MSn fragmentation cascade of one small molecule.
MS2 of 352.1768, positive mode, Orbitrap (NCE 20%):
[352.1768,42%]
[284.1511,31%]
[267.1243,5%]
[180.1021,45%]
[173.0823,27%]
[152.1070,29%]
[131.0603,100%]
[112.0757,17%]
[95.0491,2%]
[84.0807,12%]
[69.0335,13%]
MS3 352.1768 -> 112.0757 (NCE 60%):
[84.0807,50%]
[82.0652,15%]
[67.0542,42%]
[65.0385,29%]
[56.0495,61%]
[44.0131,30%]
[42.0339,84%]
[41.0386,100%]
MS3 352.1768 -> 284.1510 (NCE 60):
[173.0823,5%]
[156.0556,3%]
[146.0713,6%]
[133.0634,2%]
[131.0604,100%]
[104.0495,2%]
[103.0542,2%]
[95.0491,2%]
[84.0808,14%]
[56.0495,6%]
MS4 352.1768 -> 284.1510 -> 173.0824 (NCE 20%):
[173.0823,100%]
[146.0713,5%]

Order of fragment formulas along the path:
C19H22N5O2+ -(C13H12N4O)-> C6H10NO+
C19H22N5O2+ -(C4H4O)-> C15H18N5O+ -(C6H9NO)-> C9H9N4+
1. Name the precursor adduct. [M+H]+
2. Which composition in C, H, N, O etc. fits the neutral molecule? C19H21N5O2
3. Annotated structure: O=C(C1CC1)N1CCCC(c2nc(Cc3ccc4[nH]ncc4c3)no2)C1
